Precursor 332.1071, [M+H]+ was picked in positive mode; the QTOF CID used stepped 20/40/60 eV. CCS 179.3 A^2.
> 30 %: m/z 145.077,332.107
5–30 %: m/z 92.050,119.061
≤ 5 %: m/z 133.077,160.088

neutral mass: 331.0991
precursor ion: C16H18N3O3S+
fragments: 145.077 C9H9N2+, 119.061 C7H7N2+
formula: C16H17N3O3S
rdbe: 10
groups: methoxy, sulfonamide, benzene ring, pyridine, imidazole
smiles: COc1ccc(S(=O)(=O)NCc2cn3ccc(C)cc3n2)cc1
